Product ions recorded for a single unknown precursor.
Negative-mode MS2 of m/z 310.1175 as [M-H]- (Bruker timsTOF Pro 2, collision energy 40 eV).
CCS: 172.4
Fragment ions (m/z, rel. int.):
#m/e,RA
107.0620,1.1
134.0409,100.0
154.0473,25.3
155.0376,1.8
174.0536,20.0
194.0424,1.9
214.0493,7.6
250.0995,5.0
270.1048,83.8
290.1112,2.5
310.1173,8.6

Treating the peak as [M-H]- leaves a neutral of 310.1175 + 1.0073 = 311.1248 Da.
Taking C15H16F3N3O from the 36 candidates at 10 ppm (+0.7 ppm error, RDBE 8).
Main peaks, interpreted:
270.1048 C15H13FN3O-, loss of F2H2
250.0995 C15H12N3O-, loss of F3H3
214.0493 C10H7F3NO-, loss of C5H8N2
174.0536 C8H7F3N-, loss of C7H8N2O
154.0473 C8H6F2N-, loss of C7H9FN2O
134.0409 C8H5FN-, loss of C7H10F2N2O
ID: Cc1cc(NC(=O)CCc2cnn(C)c2)ccc1C(F)(F)F  FORMULA: C15H16F3N3O
